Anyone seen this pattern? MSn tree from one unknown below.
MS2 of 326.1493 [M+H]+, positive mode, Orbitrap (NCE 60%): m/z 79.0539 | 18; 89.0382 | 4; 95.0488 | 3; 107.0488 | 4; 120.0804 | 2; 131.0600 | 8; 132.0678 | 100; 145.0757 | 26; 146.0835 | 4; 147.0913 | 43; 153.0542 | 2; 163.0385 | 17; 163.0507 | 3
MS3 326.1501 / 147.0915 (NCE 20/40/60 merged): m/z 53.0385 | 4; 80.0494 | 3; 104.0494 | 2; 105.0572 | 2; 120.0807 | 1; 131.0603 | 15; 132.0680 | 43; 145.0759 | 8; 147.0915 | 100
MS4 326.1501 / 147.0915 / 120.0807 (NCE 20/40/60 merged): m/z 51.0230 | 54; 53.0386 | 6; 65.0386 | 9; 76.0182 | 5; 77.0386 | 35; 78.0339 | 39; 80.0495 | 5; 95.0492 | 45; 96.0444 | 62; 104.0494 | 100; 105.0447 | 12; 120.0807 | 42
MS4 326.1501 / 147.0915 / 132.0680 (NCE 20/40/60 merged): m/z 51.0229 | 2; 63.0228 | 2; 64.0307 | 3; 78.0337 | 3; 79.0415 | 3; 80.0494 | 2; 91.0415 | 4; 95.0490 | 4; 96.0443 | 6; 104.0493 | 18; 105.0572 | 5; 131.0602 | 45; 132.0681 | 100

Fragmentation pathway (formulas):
C18H20N3O3+, minus C9H9NO3 gives C9H11N2+, minus CHN gives C8H10N+
C18H20N3O3+, minus C9H9NO3 gives C9H11N2+, minus CH3 gives C8H8N2+
formula	C18H19N3O3
smiles	Cc1ccnc(C(NC(=O)c2ccc(CC(=O)O)cc2)C2CC2)n1
